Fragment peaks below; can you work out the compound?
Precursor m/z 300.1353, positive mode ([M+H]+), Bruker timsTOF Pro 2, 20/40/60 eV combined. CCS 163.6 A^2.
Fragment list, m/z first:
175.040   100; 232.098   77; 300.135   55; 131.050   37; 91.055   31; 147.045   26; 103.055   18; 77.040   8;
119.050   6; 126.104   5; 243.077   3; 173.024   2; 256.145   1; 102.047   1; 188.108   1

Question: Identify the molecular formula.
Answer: C16H17N3O3
Question: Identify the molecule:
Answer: 3-({methyl[2-(1H-pyrazol-1-yl)ethyl]amino}methyl)-1-benzofuran-2-carboxylic acid
Question: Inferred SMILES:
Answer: CN(CCn1cccn1)Cc1c(C(=O)O)oc2ccccc12
